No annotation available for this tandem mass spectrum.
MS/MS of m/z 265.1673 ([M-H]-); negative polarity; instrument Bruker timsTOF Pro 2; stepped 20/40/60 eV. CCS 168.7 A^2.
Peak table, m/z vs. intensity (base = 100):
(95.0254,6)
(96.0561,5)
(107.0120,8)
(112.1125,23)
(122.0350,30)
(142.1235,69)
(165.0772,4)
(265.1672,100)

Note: [M-H]- assumed; M = 265.1673 + 1.0073 = 266.1746 Da.
10 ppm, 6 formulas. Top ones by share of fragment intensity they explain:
C13H22N4O2 +1.1 ppm, 100%
C10H23FN4O3 -3.2 ppm, 64%
C8H23ClN8 +4.3 ppm, 73%
C11H27N2O3P -5.1 ppm, 67%
Note: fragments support C13H22N4O2 best. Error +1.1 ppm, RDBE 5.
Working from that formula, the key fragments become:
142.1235 C8H16NO-, loss of C5H5N3O
122.0350 C5H4N3O-, loss of C8H17NO
112.1125 C7H14N-, loss of C6H7N3O2
107.0120 C6H3O2-, loss of C7H18N4
95.0254 C4H3N2O-, loss of C9H18N2O
Which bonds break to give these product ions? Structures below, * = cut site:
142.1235 *N1CCOCC1CC(C)C
122.0350 *C(=O)Nc1cnn(C)c1
The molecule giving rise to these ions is O1CCN(C(=O)Nc2cnn(C)c2)C(CC(C)C)C1 (C13H22N4O2).
